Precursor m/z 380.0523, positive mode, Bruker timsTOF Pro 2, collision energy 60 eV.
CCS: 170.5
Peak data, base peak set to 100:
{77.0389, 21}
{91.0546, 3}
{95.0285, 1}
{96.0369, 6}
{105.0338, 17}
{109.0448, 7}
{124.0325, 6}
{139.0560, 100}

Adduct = [M+H]+
Neutral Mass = 379.0445
Precursor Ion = C18H16ClFNO3S+
Fragments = 139.0560 C8H8FO+, 105.0338 C7H5O+, 77.0389 C6H5+
Diagnostic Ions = 109.0448 = fluorobenzyl, 91.0546 = benzyl/tropylium, 77.0389 = phenyl
Formula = C18H15ClFNO3S
Rdbe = 11
Groups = methoxy; benzene ring; aryl fluoride; aryl chloride
Name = 2-(2-chlorophenyl)-4-{[(3-fluoro-4-methoxyphenyl)methanesulfinyl]methyl}-1,3-oxazole
Smiles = COc1ccc(CS(=O)Cc2coc(-c3ccccc3Cl)n2)cc1F
